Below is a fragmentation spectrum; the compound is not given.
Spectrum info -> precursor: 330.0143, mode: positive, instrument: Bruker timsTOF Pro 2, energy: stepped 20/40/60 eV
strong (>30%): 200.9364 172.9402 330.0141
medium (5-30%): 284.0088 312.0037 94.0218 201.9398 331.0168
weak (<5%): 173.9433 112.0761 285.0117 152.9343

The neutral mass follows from [M+H]+ as 330.0143 - 1.0073 = 329.0070 Da.
The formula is C13H13BrFNO3 (+2.2 ppm, RDBE 7).
Which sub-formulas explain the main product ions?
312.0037 C13H12BrFNO2+, loss of water (H2O)
284.0088 C12H12BrFNO+, loss of formic acid (or H2O + CO) (CH2O2)
200.9364 C7H3BrFO+, loss of C6H11NO2
172.9402 C6H3BrF+, loss of C7H11NO3
94.0218 C6H3F+, loss of C7H11BrNO3
Here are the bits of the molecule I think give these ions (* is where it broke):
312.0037 *C(=O)C1CCN(C(=O)c2cc(F)cc(Br)c2)CC1
284.0088 *C1CCN(C(=O)c2cc(F)cc(Br)c2)CC1
200.9364 *C(=O)c1cc(F)cc(Br)c1
172.9402 *c1cc(F)cc(Br)c1
Candidate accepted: O=C(O)C1CCN(C(=O)c2cc(F)cc(Br)c2)CC1, C13H13BrFNO3.
